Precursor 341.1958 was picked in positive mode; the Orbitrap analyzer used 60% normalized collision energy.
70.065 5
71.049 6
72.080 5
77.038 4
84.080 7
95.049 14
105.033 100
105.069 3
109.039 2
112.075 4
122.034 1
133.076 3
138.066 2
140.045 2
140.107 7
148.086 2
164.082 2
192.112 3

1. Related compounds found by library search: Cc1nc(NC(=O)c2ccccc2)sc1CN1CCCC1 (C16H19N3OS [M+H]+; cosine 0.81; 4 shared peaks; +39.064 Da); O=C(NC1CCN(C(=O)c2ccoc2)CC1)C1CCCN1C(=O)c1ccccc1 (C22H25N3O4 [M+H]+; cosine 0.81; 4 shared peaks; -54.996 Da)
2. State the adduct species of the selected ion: [M+H]+
3. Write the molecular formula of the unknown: C19H24N4O2
4. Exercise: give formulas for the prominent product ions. 140.107 C8H14NO+; 105.033 C7H5O+; 95.049 C6H7O+; 84.080 C5H10N+; 71.049 C4H7O+
5. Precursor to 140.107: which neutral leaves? C11H11N3O
6. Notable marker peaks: 105.033 = benzoyl; 84.080 = tetrahydropyridinium (piperidine type); 77.038 = phenyl
7. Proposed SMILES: O=C(Nc1cn[nH]c1C1CCCN(C2CCOC2)C1)c1ccccc1
